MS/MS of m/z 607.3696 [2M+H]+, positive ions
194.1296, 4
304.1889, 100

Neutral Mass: 303.1808
Formula: C14H21N7O
Fragments: 304.1889 C14H22N7O+, 194.1296 C10H16N3O+
Smiles: CC(C)c1cc(C(=O)NC(C)c2nnnn2C2CC2)nn1C
Name: N-[1-(1-cyclopropyl-1H-1,2,3,4-tetrazol-5-yl)ethyl]-1-methyl-5-(propan-2-yl)-1H-pyrazole-3-carboxamide
Instrument: Bruker timsTOF Pro 2
Collision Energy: 20 eV
Ccs: 231.6
